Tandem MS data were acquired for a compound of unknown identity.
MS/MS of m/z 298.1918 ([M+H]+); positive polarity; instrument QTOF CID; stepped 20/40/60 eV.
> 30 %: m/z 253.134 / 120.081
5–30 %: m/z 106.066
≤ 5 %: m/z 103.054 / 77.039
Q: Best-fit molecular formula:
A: C18H23N3O
Q: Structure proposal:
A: Cc1cc(CN(C)C)ccc1NC(=O)CCc1ccncc1
